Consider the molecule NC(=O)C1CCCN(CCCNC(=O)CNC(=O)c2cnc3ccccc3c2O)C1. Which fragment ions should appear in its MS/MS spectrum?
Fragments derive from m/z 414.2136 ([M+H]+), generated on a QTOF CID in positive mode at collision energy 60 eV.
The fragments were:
strong (>30%): 172.040 [C10H6NO2+]
medium (5-30%): 115.087 [C5H11N2O+] 144.045 [C9H6NO+]
weak (<5%): 116.050 [C8H6N+] 141.103 [C7H13N2O+] 152.108 [C9H14NO+] 169.134 [C9H17N2O+] 201.065 [C11H9N2O2+]
